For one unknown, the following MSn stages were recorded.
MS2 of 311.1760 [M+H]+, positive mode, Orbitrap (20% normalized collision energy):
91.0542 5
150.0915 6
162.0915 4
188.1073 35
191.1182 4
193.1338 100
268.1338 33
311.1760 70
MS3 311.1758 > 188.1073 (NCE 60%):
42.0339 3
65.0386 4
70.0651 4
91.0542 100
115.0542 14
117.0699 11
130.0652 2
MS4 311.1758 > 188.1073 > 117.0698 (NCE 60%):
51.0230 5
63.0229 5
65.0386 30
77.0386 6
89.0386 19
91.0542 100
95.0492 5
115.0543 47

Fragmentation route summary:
C19H23N2O2+ -(C7H9NO)-> C12H14NO+ -(C3H5NO)-> C9H9+
{"formula": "C19H22N2O2", "smiles": "COc1ccccc1N1CCN(C(=O)Cc2ccccc2)CC1", "name": "PTGR2-IN-1"}
